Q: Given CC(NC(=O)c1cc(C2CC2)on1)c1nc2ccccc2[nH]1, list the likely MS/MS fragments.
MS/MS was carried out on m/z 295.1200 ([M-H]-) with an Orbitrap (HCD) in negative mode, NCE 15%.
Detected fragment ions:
Product m/z:
295.120 143.061 108.045
Relative intensity:
4 5 100
